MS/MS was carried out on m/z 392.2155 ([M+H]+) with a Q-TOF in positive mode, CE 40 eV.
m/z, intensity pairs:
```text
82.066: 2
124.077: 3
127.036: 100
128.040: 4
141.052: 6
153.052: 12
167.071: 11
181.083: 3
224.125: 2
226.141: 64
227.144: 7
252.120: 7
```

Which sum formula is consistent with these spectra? C21H27F2N3O2
Proposed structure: Cc1noc(C)c1CCNC(=O)N1CCC(CCc2ccc(F)cc2F)CC1
